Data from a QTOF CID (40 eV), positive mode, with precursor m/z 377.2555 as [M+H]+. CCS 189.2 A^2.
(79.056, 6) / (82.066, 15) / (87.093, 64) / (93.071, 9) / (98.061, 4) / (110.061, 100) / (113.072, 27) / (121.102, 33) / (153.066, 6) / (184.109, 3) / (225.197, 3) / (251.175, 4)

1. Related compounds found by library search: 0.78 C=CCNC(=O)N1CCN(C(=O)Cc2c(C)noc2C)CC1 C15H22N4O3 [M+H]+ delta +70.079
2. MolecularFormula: C20H32N4O3
3. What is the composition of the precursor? C20H33N4O3+
4. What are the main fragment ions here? 153.066 C7H9N2O2+, 121.102 C9H13+, 113.072 C5H9N2O+, 110.061 C6H8NO+, 93.071 C7H9+, 87.093 C4H11N2+, 82.066 C5H8N+, 79.056 C6H7+
5. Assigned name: 4-(3-cyclohexylpropanoyl)-N-[(2-ethyl-1,3-oxazol-5-yl)methyl]piperazine-1-carboxamide
6. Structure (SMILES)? CCc1ncc(CNC(=O)N2CCN(C(=O)CCC3CCCCC3)CC2)o1
